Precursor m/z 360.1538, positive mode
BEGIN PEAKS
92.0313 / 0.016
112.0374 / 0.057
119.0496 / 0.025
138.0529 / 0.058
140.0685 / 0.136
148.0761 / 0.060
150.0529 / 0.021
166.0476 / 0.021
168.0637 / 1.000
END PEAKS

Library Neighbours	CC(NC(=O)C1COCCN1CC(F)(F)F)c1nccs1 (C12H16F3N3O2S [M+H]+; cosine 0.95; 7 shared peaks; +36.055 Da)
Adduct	[M+H]+
Formula	C16H20F3N3O3
Fragments	168.0637 C6H9F3NO+; 148.0761 C9H10NO+; 140.0685 C5H9F3N+; 138.0529 C5H7F3N+; 112.0374 C3H5F3N+
Smiles	CNC(=O)c1cccc(CNC(=O)C2COCCN2CC(F)(F)F)c1
Instrument	Bruker timsTOF Pro 2
Collision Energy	40 eV
Ccs	176.4
